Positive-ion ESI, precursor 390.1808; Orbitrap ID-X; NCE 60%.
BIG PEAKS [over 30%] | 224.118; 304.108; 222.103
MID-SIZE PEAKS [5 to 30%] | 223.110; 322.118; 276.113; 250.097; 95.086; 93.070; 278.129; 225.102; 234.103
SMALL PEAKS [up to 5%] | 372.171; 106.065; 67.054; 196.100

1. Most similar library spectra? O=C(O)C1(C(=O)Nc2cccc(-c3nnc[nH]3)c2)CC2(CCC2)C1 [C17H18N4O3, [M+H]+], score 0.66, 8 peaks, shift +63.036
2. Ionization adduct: [M+H]+
3. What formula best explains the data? C23H23N3O3
4. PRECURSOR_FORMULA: C23H24N3O3+
5. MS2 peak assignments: 322.118 C18H16N3O3+, 304.108 C18H14N3O2+, 224.118 C14H14N3+, 223.110 C14H13N3+, 222.103 C14H12N3+
6. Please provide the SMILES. CC1=CCC(C(=O)O)C(C(=O)Nc2ccc(-c3cn4cccc(C)c4n3)cc2)C1
